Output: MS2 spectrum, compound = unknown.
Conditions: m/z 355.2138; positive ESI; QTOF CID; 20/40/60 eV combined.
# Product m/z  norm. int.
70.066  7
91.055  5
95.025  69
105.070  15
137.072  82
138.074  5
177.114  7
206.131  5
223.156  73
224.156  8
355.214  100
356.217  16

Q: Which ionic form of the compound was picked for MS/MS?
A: [M+H]+
Q: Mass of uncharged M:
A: 354.2056
Q: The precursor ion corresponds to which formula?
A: C20H27N4O2+
Q: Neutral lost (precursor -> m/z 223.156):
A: C9H8O
Q: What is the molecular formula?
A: C20H26N4O2
Q: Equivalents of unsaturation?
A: 10
Q: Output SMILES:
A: CC(C)n1cnc(C(=O)NC2CCN(C(=O)CCc3ccccc3)C2)c1
